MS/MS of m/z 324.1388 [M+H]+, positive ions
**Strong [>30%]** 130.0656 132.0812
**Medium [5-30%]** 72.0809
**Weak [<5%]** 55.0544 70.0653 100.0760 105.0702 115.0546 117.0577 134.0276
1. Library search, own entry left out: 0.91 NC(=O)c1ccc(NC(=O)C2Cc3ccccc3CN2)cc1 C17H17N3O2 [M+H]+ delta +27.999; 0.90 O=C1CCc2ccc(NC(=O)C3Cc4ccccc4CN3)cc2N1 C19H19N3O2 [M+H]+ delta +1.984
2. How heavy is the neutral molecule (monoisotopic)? 323.1304
3. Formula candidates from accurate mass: C13H26NO4PS (-1.5 ppm), C9H20F3N3O6 (+3.4 ppm), C15H21N3O3S (+3.6 ppm), C13H23F2N3S2 (+4.3 ppm), C14H23ClFNO4 (+4.8 ppm); 21 CHNOPSFCl formulas within 5 ppm
4. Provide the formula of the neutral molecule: C15H21N3O3S
5. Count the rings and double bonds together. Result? 7
6. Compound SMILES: CNS(=O)(=O)N1Cc2ccccc2CC1C(=O)N1CCCC1
7. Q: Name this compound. N-methyl-3-(pyrrolidine-1-carbonyl)-1,2,3,4-tetrahydroisoquinoline-2-sulfonamide
8. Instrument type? Orbitrap ID-X
9. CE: 60% (normalized)
